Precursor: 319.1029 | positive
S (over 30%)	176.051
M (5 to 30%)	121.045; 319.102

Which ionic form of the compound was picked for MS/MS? [M+H]+
Candidate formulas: C9H14F4N4O4 (+1.6 ppm), C15H15FN4OS (+1.8 ppm), C12H13F3N4O3 (+5.2 ppm); 66 CHNOPSFCl formulas within 10 ppm
Q: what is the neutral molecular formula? C15H15FN4OS
Can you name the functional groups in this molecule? thioether, benzene ring, aryl fluoride
Canonical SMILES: CCCc1nnc(SCc2ncc(-c3ccc(F)cc3)o2)[nH]1
Instrument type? Bruker timsTOF Pro 2
Energy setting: 20 eV
CCS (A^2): 177.3
